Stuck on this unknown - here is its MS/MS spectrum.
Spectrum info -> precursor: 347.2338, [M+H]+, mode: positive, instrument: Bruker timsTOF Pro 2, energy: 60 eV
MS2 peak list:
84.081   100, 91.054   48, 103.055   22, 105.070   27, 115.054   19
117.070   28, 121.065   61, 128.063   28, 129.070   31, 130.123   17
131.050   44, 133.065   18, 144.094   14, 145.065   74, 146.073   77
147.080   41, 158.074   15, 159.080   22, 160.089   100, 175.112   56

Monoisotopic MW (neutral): 346.2256
Which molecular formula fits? C20H30N2O3
DBE: 7
Substructures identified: methoxy; urea; benzene ring; pyrrolidine
Which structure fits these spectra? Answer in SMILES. CCOCC1CCN(C(=O)NCC2CCCc3cc(OC)ccc32)C1
Name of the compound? 3-(ethoxymethyl)-N-[(6-methoxy-1,2,3,4-tetrahydronaphthalen-1-yl)methyl]pyrrolidine-1-carboxamide
